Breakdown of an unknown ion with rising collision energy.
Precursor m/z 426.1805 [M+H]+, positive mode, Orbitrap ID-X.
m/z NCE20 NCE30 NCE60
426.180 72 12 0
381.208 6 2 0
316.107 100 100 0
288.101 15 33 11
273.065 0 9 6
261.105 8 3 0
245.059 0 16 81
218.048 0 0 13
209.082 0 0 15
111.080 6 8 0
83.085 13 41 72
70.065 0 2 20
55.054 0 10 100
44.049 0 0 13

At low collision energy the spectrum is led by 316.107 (C14H15ClN7+); at high energy, 55.054 (C4H7+) takes over.
1. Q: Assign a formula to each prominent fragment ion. 316.107 C14H15ClN7+; 83.085 C6H11+; 70.065 C4H8N+; 55.054 C4H7+; 44.049 C2H6N+
2. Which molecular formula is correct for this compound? C21H24ClN7O
3. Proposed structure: O=C(CC1CCCC1)N1CCN(c2ncnc3c2nnn3-c2ccc(Cl)cc2)CC1
